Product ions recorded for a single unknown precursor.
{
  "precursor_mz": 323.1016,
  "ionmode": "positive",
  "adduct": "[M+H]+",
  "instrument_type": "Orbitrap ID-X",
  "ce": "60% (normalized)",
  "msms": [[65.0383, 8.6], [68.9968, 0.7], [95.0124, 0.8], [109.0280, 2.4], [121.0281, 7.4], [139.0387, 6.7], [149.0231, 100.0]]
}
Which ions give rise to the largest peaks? 149.0231 C8H5O3+, 121.0281 C7H5O2+, 65.0383 C5H5+
Which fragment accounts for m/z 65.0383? C5H5+
Elemental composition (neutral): C18H14N2O4
How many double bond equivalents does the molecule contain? 13
Tentative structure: O=C(NCc1cc(-c2ccccc2)on1)c1ccc2c(c1)OCO2
